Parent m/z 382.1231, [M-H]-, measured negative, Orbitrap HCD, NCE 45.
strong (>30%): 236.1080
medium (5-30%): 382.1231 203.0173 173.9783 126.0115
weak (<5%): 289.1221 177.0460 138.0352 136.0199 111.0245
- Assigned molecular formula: C17H22FN3O4S
- Connectivity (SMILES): CCOc1ccc(S(=O)(=O)Nc2cnn(CC3CCOCC3)c2)cc1F
